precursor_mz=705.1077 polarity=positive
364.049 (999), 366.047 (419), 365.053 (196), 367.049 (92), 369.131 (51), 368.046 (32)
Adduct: [2M+Na]+
Enter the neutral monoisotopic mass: 341.0601
Which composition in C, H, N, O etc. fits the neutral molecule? C14H16ClN3O3S
Annotate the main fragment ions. 364.049 C14H16ClN3NaO3S+
Which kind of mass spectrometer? Bruker timsTOF Pro 2
Energy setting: 20 eV
CCS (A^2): 243.2
